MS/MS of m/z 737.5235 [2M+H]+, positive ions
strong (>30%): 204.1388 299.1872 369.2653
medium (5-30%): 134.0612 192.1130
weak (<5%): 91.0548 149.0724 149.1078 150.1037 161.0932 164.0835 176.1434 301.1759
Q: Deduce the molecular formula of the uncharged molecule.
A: C22H32N4O
Q: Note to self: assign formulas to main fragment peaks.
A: 369.2653 C22H33N4O+, 299.1872 C17H23N4O+, 204.1388 C13H18NO+, 192.1130 C10H14N3O+, 134.0612 C8H8NO+
Q: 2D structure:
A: Cc1n[nH]cc1C1CCN(C(=O)c2cccc(NCC(C)(C)C)c2C)CC1
Q: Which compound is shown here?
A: N-(2,2-dimethylpropyl)-2-methyl-3-[4-(3-methyl-1H-pyrazol-4-yl)piperidine-1-carbonyl]aniline
Q: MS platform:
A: Bruker timsTOF Pro 2
Q: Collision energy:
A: 60 eV
Q: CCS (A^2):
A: 291.0
